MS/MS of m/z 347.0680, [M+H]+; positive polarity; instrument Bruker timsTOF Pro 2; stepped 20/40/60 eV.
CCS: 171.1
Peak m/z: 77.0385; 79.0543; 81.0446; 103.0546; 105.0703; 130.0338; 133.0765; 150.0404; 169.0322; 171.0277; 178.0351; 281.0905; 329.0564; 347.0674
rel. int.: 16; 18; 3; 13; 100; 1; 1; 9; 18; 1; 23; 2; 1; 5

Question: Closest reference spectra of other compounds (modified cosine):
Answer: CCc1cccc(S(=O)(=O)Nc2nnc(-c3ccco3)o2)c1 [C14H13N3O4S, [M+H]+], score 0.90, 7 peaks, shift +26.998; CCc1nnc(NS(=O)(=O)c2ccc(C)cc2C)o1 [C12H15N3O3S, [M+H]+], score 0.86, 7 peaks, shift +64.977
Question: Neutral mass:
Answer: 346.0599
Question: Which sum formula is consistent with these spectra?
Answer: C14H13F3N2O3S
Question: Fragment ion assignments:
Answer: 169.0322 C8H9O2S+; 105.0703 C8H9+; 103.0546 C8H7+; 81.0446 C4H5N2+; 77.0385 C6H5+
Question: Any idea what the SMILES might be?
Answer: Cc1ccc(C)c(S(=O)(=O)Nc2cc(C(F)(F)F)c[nH]c2=O)c1
